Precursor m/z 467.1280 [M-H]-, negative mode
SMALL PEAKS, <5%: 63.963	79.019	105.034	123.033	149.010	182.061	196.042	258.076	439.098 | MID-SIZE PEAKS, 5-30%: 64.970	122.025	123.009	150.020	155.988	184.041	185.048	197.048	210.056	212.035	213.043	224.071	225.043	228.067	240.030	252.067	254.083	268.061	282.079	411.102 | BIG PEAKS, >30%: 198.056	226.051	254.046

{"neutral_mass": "468.1355", "formula": "C24H24N2O6S", "precursor_ion": "C24H23N2O6S-", "fragments": "268.061 C15H10NO4-; 254.046 C14H8NO4-; 252.067 C15H10NO3-; 228.067 C13H10NO3-; 226.051 C13H8NO3-", "smiles": "COc1ccc(C(=O)Nc2ccc3c(c2)OCCO3)cc1S(=O)(=O)N(C)Cc1ccccc1", "instrument": "Bruker timsTOF Pro 2", "collision_energy": "60 eV", "ccs": "219.9"}
